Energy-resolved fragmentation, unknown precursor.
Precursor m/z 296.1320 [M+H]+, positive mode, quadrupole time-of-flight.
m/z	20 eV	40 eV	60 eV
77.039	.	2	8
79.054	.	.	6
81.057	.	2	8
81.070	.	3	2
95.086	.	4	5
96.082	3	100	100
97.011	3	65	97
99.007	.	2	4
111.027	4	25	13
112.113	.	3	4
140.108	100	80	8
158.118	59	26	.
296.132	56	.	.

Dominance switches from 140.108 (C8H14NO+) to 96.082 (C6H10N+) across the collision energy range.
Q: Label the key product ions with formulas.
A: 158.118 C8H16NO2+; 140.108 C8H14NO+; 111.027 C6H7S+; 97.011 C5H5S+; 96.082 C6H10N+
Q: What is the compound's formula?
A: C15H21NO3S
Q: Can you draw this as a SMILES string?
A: O=C(O)CCC1CCCN(C(=O)CCc2ccsc2)C1
